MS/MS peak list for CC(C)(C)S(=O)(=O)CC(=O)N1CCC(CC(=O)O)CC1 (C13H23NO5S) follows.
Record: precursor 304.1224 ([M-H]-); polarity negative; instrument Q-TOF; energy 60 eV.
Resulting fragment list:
63.9625:0.08
77.9769:0.02
78.9856:0.15
96.0816:0.03
103.9574:1.00
104.9648:0.02
140.0712:0.10
142.0875:0.50
161.0289:0.10
CCS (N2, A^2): 177.1
